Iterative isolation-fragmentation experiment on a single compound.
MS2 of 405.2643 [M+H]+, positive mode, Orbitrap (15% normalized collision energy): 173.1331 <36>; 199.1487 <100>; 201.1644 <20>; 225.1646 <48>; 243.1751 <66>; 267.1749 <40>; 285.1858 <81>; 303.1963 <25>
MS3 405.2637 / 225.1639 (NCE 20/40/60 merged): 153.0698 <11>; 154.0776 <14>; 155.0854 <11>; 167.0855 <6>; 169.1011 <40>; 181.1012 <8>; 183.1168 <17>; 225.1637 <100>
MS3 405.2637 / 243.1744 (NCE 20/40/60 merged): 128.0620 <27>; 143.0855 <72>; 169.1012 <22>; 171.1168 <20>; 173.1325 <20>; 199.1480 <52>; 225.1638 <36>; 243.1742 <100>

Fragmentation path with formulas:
C24H37O5+, minus C7H16O5 gives C17H21+
C24H37O5+, minus C7H14O4 gives C17H23O+
1. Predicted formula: C24H36O5
2. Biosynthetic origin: Polyketides > Cyclic polyketides
3. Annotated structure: CCC(C)C(=O)OC1CC(C)C=C2C=CC(C)C(CCC3CC(O)CC(=O)O3)C21
4. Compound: lovastatin
5. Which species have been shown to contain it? Aspergillus terreus, Monascus ruber, Monascus purpureus and 2 more
